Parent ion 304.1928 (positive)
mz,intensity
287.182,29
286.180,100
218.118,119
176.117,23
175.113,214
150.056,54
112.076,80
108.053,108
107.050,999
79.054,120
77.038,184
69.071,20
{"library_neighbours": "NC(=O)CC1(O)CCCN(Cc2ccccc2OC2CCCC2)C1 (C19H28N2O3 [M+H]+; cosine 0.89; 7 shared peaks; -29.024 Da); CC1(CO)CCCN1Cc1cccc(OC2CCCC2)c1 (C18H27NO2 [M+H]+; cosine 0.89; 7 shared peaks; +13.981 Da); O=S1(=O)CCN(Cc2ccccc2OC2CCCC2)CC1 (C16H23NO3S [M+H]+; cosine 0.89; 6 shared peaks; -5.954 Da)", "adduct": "[M+H]+", "neutral_mass": "303.1834", "formula": "C18H25NO3", "smiles": "CC(O)(C(=O)NCc1ccc(OC2CCCC2)cc1)C1CC1", "instrument": "Bruker timsTOF Pro 2", "collision_energy": "stepped 20/40/60 eV", "ccs": "172.3"}
